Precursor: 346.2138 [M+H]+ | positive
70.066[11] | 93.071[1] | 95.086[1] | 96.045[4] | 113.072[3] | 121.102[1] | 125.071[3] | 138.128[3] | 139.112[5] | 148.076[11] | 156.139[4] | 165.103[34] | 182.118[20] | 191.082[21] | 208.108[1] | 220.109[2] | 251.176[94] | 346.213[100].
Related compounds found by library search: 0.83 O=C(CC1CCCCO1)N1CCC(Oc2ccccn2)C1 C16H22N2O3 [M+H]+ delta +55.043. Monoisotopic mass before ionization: 345.2052. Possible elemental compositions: C14H30F3N3OS (+1.0 ppm), C17H24FN7 (-3.5 ppm), C19H27N3O3 (+3.7 ppm), C12H24FN9O2 (+8.2 ppm); 26 CHNOPSFCl formulas within 10 ppm. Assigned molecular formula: C19H27N3O3. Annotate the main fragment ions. 251.176 C14H23N2O2+; 191.082 C10H11N2O2+; 182.118 C10H16NO2+; 165.103 C9H13N2O+; 148.076 C9H10NO+. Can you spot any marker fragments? 70.066 = pyrrolinium (proline/pyrrolidine immonium). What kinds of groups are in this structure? urea; pyridine; pyrrolidine. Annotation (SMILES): O=C(NCC1CCOC2(CCC2)C1)N1CCC(Oc2ccccn2)C1. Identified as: N-({5-oxaspiro[3.5]nonan-8-yl}methyl)-3-(pyridin-2-yloxy)pyrrolidine-1-carboxamide. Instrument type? Bruker timsTOF Pro 2. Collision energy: 20 eV.
